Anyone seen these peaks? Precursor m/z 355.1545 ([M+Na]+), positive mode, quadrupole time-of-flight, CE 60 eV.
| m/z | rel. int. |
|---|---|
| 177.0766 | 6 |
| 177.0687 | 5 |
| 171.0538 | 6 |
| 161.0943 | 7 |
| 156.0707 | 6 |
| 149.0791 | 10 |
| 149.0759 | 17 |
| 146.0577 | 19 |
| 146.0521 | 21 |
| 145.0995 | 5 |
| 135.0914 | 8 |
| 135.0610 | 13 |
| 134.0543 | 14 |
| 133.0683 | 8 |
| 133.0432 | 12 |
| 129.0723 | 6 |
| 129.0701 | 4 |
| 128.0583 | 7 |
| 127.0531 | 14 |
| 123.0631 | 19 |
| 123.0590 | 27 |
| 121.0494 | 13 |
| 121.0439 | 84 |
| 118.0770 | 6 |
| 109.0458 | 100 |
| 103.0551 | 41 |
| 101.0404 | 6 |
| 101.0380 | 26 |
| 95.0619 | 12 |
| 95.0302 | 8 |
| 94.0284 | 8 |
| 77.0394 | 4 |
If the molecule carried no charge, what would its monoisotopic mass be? 332.1649
What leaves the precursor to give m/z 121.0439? C9H15N4NaO2
Motif-indicating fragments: 109.0458 = fluorobenzyl
Formula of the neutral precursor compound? C17H21FN4O2
Annotation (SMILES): CC(=O)N(C)Cc1cn(C2(c3ccc(F)cc3)CCOCC2)nn1
